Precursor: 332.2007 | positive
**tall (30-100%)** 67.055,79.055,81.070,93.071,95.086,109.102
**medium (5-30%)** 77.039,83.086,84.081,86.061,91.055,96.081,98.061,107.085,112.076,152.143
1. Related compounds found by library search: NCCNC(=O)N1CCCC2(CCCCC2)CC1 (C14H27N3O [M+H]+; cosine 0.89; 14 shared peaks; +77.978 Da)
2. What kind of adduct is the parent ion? [M+H]+
3. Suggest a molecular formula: C15H29N3O3S
4. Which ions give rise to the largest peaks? 109.102 C8H13+, 95.086 C7H11+, 81.070 C6H9+
5. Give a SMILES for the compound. CNS(=O)(=O)CCNC(=O)N1CCCC2(CCCCC2)CC1
6. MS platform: Bruker timsTOF Pro 2
7. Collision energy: 60 eV
8. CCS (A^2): 263.3
